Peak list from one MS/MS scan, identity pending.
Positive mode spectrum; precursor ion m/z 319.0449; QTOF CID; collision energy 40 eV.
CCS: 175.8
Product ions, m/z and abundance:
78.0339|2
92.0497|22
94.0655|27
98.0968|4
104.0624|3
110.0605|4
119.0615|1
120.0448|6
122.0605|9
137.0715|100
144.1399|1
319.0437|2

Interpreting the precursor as [M+H]+ gives M = 319.0449 - 1.0073, i.e. 318.0376 Da.
Elemental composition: C15H15BrN2O, +2.7 ppm, RDBE 9.
Assigned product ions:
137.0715 C7H9N2O+, loss of C8H7Br
122.0605 C7H8NO+, loss of C8H8BrN
120.0448 C7H6NO+, loss of C8H10BrN
94.0655 C6H8N+, loss of C9H8BrNO
92.0497 C6H6N+, loss of C9H10BrNO
The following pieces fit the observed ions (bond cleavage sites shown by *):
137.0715 *NC(=O)c1ccc(C)nc1
122.0605 *C(=O)c1ccc(C)nc1
120.0448 *C(=O)c1ccc(C)nc1
94.0655 *c1ccc(C)nc1
The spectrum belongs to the C15H15BrN2O compound CC(NC(=O)c1ccc(C)nc1)c1cccc(Br)c1.
Isomers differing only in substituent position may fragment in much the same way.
